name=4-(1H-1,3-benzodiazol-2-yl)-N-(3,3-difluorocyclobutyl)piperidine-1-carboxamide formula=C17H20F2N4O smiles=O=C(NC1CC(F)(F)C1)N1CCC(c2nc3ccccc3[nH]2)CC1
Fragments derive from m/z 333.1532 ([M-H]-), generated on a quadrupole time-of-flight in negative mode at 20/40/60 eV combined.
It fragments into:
Big peaks, above 30% of base peak: m/z 200.120
Mid-size peaks, 5-30%: m/z 198.104 [C12H12N3-]
Small peaks, below 5%: m/z 143.062 [C6H8FN2O-]
